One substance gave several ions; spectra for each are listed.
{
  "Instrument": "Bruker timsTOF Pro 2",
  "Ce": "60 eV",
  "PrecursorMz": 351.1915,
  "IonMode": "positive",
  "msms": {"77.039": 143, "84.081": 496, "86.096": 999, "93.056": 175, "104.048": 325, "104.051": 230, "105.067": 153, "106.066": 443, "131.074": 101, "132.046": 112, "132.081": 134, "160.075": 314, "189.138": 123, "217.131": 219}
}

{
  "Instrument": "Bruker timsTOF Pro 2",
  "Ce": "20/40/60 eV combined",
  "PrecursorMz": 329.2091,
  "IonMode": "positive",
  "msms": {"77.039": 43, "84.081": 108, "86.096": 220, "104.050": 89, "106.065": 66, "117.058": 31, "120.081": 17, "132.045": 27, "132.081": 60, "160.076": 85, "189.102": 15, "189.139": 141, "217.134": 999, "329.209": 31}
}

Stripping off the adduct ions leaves 328.2023 from 351.1915 as [M+Na]+, 328.2018 from 329.2091 as [M+H]+.
Empirical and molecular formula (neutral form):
C17H24N6O
What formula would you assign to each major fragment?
from the [M+Na]+ precursor, 106.066 C7H8N+, 104.051 C7H6N+, 104.048 C5H7NNa+, 86.096 C5H12N+, 84.081 C5H10N+
Structure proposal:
CCCn1nnnc1CN(CC)C1CCN(c2ccccc2)C1=O
